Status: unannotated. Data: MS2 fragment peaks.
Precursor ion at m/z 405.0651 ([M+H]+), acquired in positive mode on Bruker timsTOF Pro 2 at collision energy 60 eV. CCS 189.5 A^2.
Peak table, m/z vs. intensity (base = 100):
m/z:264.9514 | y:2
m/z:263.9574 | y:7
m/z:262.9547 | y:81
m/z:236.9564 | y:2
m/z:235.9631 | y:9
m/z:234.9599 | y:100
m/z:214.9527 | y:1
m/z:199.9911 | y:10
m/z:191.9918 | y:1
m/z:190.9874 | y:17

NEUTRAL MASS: 404.0573
PRECURSOR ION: C17H17ClF3N2O2S+
FRAGMENTS: 262.9547 C10H3ClF3OS+; 234.9599 C9H3ClF3S+
FORMULA: C17H16ClF3N2O2S
RDBE: 9
GROUPS: amide; benzene ring; piperidine; thiophene; trifluoromethyl; aryl chloride
SMILES: NC(=O)CC1CCN(C(=O)c2sc3cc(C(F)(F)F)ccc3c2Cl)CC1
